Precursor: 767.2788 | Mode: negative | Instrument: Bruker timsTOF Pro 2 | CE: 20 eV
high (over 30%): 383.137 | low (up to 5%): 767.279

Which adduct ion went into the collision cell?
[2M-H]-
What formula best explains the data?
C19H20N4O5
